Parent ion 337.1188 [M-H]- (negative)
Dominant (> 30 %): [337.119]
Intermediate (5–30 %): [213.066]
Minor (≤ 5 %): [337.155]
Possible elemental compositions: C11H19F5N2O4 (-1.2 ppm), C19H18N2O4 (-1.7 ppm), C12H15FN8O3 (+2.8 ppm), C10H17F3N8S (+3.5 ppm); 34 CHNOPSFCl formulas within 5 ppm
Which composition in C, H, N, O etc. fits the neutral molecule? C19H18N2O4
Major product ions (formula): 213.066 C12H9N2O2-
Structural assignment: Cc1ccc(C2COCCN2C(=O)c2c[nH]c(=O)c3ccccc23)o1
MS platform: Orbitrap ID-X
Energy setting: 20% (normalized)
